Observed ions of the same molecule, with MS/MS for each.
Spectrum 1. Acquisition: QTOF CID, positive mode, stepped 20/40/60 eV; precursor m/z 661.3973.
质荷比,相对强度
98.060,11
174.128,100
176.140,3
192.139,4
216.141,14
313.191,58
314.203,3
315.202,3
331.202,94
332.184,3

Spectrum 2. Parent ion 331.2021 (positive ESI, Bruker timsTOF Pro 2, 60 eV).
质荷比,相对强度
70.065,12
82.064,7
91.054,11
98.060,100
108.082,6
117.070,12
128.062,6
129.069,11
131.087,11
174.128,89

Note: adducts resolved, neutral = 330.1950 from 661.3973 as [2M+H]+; 330.1948 from 331.2021 as [M+H]+.
Formula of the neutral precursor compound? C19H26N2O3. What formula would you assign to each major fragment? from the [M+H]+ precursor, 174.128 C12H16N+; 131.087 C10H11+; 117.070 C9H9+; 98.060 C5H8NO+; 70.065 C4H8N+. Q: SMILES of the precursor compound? O=C1CCCC(CC(=O)N2CCC(c3ccccc3CO)CC2)N1. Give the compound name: 6-(2-{4-[2-(hydroxymethyl)phenyl]piperidin-1-yl}-2-oxoethyl)piperidin-2-one.
